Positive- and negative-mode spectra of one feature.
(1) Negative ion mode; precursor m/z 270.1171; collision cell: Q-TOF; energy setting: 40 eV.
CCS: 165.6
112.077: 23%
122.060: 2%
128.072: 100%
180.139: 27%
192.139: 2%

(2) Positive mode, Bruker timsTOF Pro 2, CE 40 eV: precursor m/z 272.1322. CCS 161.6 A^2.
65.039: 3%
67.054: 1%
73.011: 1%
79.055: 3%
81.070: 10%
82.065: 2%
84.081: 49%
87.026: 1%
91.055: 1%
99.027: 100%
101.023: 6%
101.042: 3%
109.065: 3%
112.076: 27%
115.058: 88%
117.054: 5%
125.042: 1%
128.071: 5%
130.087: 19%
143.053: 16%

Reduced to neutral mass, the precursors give 271.1244 from 270.1171 as [M-H]-; 271.1249 from 272.1322 as [M+H]+.
1. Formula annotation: C13H21NO3S
2. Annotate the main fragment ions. from the [M-H]- precursor, 180.139 C11H18NO-; 128.072 C6H10NO2-; 112.077 C6H10NO-
3. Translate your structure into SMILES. CC1(C(=O)O)CCN(C(=O)CC2CCSCC2)C1
